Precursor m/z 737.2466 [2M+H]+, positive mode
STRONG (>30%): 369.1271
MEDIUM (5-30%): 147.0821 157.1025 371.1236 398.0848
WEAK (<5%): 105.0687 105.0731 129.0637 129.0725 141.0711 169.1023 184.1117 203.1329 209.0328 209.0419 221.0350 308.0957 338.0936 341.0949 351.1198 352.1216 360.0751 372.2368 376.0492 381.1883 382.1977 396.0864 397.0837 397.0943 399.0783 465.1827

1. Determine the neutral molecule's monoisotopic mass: 368.1195
2. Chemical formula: C20H20N2O3S
3. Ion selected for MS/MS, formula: C40H41N4O6S2+
4. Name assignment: 3-({3,4-dihydrospiro[2-benzopyran-1,4'-piperidin]-1'-yl}sulfonyl)benzonitrile
5. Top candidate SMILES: N#Cc1cccc(S(=O)(=O)N2CCC3(CC2)OCCc2ccccc23)c1
6. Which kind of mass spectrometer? Bruker timsTOF Pro 2
7. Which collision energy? 20/40/60 eV combined
8. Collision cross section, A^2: 264.7
